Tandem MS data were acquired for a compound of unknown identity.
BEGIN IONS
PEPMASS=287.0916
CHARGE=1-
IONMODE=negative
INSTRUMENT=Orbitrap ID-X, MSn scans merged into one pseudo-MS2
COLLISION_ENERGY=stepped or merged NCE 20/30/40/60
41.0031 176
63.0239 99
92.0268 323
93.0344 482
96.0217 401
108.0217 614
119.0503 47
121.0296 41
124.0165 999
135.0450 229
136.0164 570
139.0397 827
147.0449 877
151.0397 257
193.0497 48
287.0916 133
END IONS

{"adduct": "[M-H]-", "formula": "C16H16O5", "name": "Loureirin D", "smiles": "c1c(O)cc(OC)c(CCC(=O)c2ccc(O)cc2)c1O", "reported_from": "Dracaena cochinchinensis"}
